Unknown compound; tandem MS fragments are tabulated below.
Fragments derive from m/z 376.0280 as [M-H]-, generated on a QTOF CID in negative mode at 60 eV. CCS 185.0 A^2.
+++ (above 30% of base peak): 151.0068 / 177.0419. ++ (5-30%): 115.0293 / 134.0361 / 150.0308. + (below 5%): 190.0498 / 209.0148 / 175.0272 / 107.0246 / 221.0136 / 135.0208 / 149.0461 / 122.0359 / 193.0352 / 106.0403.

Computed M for [M-H]-: 376.0280 + 1.0073 = 377.0353
We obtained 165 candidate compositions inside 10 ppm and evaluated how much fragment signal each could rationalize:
C12H15N3O7S2 +0.4 ppm, 100%
C12H7N7O8 -0.9 ppm, 100%
C15H12ClN5O3S +0.9 ppm, 100%
C15H12ClN5O3S or C12H7N7O8? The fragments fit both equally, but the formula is C15H12ClN5O3S (+0.9 ppm, RDBE 12).
Here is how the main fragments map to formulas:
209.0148 C7H5N4O2S-, loss of C8H6ClNO
177.0419 C7H5N4O2-, loss of C8H6ClNOS
Fragment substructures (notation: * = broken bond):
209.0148 *Sc1nc2nc(O)c(C)nc2c(=O)[nH]1
177.0419 *c1nc2nc(O)c(C)nc2c(=O)[nH]1
Answer: C15H12ClN5O3S, Cc1nc2c(=O)[nH]c(SCC(=O)Nc3cccc(Cl)c3)nc2nc1O
